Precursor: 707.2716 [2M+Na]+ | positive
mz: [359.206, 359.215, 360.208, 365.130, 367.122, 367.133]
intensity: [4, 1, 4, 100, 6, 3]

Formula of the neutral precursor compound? C19H22N2O2S. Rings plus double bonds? 10. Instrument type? Bruker timsTOF Pro 2. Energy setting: 20/40/60 eV combined. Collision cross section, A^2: 263.4.
